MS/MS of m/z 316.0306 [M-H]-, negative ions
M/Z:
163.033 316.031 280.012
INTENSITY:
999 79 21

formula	C15H12ClN3OS
smiles	Cc1cccc2sc(NC(=O)Nc3ccc(Cl)cc3)nc12
name	N-(4-chlorophenyl)-N'-(4-methyl-1,3-benzothiazol-2-yl)urea
instrument	Orbitrap ID-X
collision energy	NCE 15
